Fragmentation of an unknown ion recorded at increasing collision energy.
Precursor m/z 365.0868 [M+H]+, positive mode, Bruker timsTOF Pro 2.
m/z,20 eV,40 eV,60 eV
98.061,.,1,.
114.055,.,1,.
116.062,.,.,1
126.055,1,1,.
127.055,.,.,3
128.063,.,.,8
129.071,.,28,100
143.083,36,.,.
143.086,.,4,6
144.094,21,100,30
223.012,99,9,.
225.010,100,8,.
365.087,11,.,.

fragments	223.012 C11H12Br+, 144.094 C11H12+, 143.083 C6H11N2O2+, 129.071 C10H9+
formula	C17H21BrN2O2
smiles	CC1(C)Cc2c(Br)cccc2C1NC(=O)C1CCC(=O)NC1
